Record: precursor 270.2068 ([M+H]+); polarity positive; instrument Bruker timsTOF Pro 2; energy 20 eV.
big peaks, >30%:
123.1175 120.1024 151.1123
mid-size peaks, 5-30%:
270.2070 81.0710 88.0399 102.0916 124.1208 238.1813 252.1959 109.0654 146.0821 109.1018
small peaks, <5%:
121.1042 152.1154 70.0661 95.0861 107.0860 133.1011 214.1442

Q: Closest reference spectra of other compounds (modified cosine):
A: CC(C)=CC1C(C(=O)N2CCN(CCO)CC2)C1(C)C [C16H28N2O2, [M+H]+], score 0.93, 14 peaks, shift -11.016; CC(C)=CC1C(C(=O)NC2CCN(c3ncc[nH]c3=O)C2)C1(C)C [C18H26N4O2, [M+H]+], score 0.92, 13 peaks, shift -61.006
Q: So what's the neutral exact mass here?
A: 269.1991
Q: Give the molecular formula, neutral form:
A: C15H27NO3
Q: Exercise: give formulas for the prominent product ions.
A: 151.1123 C10H15O+, 123.1175 C9H15+, 120.1024 C5H14NO2+, 102.0916 C5H12NO+, 81.0710 C6H9+
Q: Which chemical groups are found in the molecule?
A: amide; alcohol; methoxy
Q: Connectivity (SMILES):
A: COCC(O)CN(C)C(=O)C1C(C=C(C)C)C1(C)C
Q: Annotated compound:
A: N-(2-hydroxy-3-methoxypropyl)-N,2,2-trimethyl-3-(2-methylprop-1-en-1-yl)cyclopropane-1-carboxamide
